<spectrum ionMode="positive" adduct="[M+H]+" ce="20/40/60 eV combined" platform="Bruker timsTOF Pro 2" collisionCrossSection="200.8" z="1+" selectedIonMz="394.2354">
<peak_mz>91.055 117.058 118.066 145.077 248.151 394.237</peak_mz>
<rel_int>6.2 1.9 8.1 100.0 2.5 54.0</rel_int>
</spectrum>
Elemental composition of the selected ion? C21H28N7O+
What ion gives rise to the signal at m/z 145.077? C9H9N2+
Assign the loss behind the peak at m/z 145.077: C12H19N5O
Neutral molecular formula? C21H27N7O
Structural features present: amide; secondary amine; benzene ring; pyrrolidine; pyrazole; pyrimidine
SMILES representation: CNC(=O)c1nc(C)c(C)c(N2CCC(NCc3nn(C)c4ccccc34)C2)n1
